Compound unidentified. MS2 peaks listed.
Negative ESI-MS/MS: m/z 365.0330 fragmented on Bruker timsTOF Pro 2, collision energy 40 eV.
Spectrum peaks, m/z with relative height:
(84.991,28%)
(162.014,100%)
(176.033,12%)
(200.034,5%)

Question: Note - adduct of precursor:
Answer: [M-H]-
Question: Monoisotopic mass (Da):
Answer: 366.0398
Question: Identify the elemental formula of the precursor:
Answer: C15H8F3N4O2S-
Question: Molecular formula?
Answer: C15H9F3N4O2S
Question: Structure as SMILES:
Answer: O=C(Nc1cccc(OC(F)(F)F)c1)c1csc(-c2ncccn2)n1
